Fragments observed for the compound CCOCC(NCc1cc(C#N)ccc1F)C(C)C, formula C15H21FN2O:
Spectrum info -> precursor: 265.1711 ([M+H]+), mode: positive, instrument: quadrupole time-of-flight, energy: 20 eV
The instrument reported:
major: 134.0408 [C8H5FN+] 163.0672 [C9H8FN2+] | moderate: 151.0676 [C8H8FN2+] 219.1297 [C13H16FN2+] 265.1718 [C15H22FN2O+] | minor: 69.0708 [C5H9+]
Ion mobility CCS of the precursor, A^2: 165.0
